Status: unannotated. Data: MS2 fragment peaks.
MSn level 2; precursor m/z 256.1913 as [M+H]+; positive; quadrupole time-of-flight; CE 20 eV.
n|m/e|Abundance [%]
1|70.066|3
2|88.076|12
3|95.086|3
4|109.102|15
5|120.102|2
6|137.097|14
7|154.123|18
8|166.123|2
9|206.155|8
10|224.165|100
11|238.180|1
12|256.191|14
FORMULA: C14H25NO3
SMILES: C1C2CCC1C(CC(=O)NCC(C)(CO)OC)C2
